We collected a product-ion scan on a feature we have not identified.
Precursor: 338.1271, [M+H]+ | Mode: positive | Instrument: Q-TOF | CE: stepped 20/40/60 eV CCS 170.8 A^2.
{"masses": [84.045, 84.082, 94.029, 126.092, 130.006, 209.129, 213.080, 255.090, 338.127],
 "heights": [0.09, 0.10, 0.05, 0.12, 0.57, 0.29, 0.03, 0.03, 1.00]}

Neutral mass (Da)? 337.1193. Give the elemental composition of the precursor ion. C16H21ClN3O3+. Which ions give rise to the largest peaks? 209.129 C11H17N2O2+, 130.006 C5H5ClNO+, 126.092 C7H12NO+, 94.029 C5H4NO+, 84.082 C5H10N+, 84.045 C4H6NO+. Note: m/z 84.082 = C5H10N+. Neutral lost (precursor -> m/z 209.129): C5H4ClNO. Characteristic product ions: 84.082 = tetrahydropyridinium (piperidine type). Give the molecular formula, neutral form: C16H20ClN3O3. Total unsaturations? 8. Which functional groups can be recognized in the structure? amide; lactam; pyridine; piperidine; aryl chloride. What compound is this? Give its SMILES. O=C1CCC(CC(=O)N2CCC(Oc3cncc(Cl)c3)CC2)N1.
